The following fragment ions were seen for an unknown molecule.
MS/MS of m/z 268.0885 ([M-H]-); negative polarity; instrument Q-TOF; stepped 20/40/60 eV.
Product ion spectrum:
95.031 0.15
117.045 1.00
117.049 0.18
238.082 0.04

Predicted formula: C15H12FN3O. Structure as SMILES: CN(C(=O)c1cccc2cn[nH]c12)c1ccc(F)cc1. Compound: N-(4-fluorophenyl)-N-methyl-1H-indazole-7-carboxamide.
